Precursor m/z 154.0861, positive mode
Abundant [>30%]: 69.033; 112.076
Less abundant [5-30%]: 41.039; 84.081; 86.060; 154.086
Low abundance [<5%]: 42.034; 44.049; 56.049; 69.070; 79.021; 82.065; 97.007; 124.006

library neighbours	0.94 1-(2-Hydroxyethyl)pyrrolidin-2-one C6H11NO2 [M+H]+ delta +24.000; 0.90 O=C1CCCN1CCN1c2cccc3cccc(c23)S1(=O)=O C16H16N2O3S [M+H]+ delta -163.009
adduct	[M+H-H2O]+
candidate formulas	C8H13NO3 (-0.9 ppm)
formula	C8H13NO3
fragments	112.076 C6H10NO+; 69.033 C4H5O+; 41.039 C3H5+
smiles	C1CCN(C(C)CC(=O)O)C1=O
instrument	Orbitrap ID-X, MSn scans merged into one pseudo-MS2
collision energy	NCE 15/20/40/60 merged
